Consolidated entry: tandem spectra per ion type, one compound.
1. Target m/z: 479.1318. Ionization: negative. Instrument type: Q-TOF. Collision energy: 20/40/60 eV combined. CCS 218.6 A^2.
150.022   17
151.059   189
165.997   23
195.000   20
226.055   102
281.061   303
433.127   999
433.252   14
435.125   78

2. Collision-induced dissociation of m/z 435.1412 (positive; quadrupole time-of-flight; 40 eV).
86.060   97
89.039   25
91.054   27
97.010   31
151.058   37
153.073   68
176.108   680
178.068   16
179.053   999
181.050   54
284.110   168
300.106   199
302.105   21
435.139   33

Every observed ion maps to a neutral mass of 434.1336 from 479.1318 as [M+HCOO]-; 434.1339 from 435.1412 as [M+H]+.
{"formula": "C21H26N2O4S2", "fragments": "from the [M+HCOO]- precursor, 433.127 C21H25N2O4S2-; 226.055 C10H12NO3S-; 151.059 C9H11S-", "smiles": "O=C(NCc1ccc(S(=O)(=O)N2CCOCC2)cc1)c1cc2c(s1)CCCCC2"}
